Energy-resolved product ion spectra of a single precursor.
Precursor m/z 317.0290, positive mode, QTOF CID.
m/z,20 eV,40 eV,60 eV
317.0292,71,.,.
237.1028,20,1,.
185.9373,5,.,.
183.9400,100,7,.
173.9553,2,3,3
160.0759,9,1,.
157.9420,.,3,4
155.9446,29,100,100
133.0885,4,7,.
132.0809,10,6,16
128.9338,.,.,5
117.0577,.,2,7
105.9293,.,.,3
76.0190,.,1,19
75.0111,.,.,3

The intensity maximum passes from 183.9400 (C6H3BrNO+) at low energy to 155.9446 (C5H3BrN+) at high energy.
Q: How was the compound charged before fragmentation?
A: [M+H]+
Q: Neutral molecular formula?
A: C15H13BrN2O
Q: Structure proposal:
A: Cc1ccc2c(c1)N(C(=O)c1ncccc1Br)CC2
Q: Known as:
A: 1-(3-bromopyridine-2-carbonyl)-6-methyl-2,3-dihydro-1H-indole
